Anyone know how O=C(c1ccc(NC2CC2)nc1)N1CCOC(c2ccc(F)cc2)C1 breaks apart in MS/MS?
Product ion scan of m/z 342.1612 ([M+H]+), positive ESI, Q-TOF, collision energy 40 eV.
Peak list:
mz,intensity,formula
163.087,100,
342.161,51,C19H21FN3O2+
94.066,30,
121.040,19,
161.072,16,
136.076,16,
133.077,12,C8H9N2+
106.029,10,
135.092,8,C8H11N2+
134.084,8,C8H10N2+
78.034,6,C5H4N+
147.057,6,
123.059,5,C8H8F+
108.082,4,
134.061,4,
118.066,4,C8H8N+
Collision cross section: 187.3
